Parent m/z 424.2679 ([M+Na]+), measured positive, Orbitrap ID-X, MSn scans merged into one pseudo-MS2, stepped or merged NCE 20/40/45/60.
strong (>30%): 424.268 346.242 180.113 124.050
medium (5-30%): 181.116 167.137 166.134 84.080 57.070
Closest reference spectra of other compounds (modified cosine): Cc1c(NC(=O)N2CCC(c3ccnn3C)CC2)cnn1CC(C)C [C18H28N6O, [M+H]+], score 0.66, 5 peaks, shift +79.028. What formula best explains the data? C22H35N5O2. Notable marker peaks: 84.080 = tetrahydropyridinium (piperidine type); 57.070 = butyl cation. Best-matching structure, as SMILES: Cc1cc(CN(CC(C)C)C(=O)C2CCN(C)C(=O)C2)nc(N2CCCCC2)n1.
